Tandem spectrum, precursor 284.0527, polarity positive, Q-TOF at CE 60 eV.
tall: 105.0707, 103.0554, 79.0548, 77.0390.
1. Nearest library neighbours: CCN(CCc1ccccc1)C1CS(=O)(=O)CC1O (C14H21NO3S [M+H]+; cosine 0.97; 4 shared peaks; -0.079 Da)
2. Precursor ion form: [M+H]+
3. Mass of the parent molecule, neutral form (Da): 283.0449
4. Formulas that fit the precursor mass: C11H10F5NS (0.0 ppm), C11H13N3O2S2 (+1.8 ppm), C8H12ClF2N5S (-5.6 ppm); 45 CHNOPSFCl formulas within 10 ppm
5. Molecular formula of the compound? C11H13N3O2S2
6. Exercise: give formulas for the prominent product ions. 105.0707 C8H9+, 103.0554 C8H7+, 79.0548 C6H7+, 77.0390 C6H5+
7. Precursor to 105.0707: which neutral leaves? C3H5N3O2S2
8. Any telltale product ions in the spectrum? 77.0390 = phenyl
9. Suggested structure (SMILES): N(c1nnc(C)s1)S(=O)(=O)CCc1ccccc1
